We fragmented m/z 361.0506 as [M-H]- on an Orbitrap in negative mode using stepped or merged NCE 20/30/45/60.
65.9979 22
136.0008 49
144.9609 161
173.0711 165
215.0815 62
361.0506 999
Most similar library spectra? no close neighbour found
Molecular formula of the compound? C18H16Cl2N2O2
Output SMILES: CC(=O)N1CCCc2ccc(NC(=O)c3ccc(Cl)cc3Cl)cc21
